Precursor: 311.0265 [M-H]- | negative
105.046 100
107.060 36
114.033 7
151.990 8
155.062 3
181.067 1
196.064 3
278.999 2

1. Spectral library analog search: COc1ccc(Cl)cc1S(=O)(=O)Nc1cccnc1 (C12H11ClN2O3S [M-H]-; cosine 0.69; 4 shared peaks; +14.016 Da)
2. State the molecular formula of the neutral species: C13H13ClN2O3S
3. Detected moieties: methoxy, sulfonamide, benzene ring, pyridine, aryl chloride
4. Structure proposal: COc1ccc(Cl)cc1S(=O)(=O)Nc1cc(C)ccn1
5. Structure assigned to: 5-chloro-2-methoxy-N-(4-methylpyridin-2-yl)benzene-1-sulfonamide
6. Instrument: Bruker timsTOF Pro 2
7. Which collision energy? 60 eV
8. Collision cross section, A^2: 166.2
